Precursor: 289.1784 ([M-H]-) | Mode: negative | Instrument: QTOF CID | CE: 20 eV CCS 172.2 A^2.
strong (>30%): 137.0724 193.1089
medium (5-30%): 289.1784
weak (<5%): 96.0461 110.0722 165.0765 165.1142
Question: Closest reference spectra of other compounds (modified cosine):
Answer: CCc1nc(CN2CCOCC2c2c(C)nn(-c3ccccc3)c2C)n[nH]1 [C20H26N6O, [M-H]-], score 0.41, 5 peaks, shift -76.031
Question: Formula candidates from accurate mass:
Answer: C16H25F3O (-0.3 ppm), C14H22N6O (+0.6 ppm), C14H30N2S2 (+2.2 ppm), C13H26N2O5 (+5.2 ppm), C16H31ClS (+7.5 ppm); 13 CHNOPSFCl formulas within 10 ppm
Question: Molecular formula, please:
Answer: C14H22N6O
Question: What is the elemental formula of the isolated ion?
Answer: C14H21N6O-
Question: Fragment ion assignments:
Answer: 193.1089 C9H13N4O-, 137.0724 C7H9N2O-, 96.0461 C5H6NO-
Question: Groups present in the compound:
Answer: tertiary amine, morpholine, pyrazole
Question: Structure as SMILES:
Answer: CCc1nc(CN2CCOCC2c2c(C)n[nH]c2C)n[nH]1
